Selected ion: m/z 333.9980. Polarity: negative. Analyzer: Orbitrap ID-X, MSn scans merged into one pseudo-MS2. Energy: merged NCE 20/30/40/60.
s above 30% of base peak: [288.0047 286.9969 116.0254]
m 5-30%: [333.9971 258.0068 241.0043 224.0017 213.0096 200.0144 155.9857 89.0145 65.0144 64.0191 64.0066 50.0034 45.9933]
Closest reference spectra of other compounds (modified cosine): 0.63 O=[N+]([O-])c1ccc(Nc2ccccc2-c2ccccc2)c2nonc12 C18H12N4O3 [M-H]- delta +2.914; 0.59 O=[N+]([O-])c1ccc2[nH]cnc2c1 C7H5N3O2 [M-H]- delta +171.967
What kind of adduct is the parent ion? [M-H]-
Possible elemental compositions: C12H14ClNO4S2 (0.0 ppm), C8H11ClFNO10 (-0.8 ppm), C12H6ClN5O5 (-1.4 ppm), C9H6F5NO7 (-3.5 ppm), C7H9ClF3N5O3S (-4.2 ppm); 47 CHNOPSFCl formulas within 5 ppm
Write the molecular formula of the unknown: C12H6ClN5O5
What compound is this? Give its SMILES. c1(Nc2ccc(Cl)c([N+](=O)[O-])c2)ccc2nonc2c1[N+](=O)[O-]
Assigned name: HIF-2alpha-IN-3
